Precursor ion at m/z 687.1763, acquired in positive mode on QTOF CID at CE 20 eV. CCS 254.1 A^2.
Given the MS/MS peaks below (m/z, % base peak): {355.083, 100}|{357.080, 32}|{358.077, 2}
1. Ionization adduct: [2M+Na]+
2. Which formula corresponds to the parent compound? C17H17ClN2O3
3. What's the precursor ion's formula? C34H34Cl2N4NaO6+
